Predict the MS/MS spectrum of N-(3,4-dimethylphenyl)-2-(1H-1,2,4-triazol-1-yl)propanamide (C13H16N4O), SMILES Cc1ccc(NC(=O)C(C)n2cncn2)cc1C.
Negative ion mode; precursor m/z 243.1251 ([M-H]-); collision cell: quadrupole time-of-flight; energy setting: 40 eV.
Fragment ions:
68.025 <1000> (C2H2N3-)
118.066 <79> (C8H8N-)
120.082 <783> (C8H10N-)
Collision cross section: 183.2
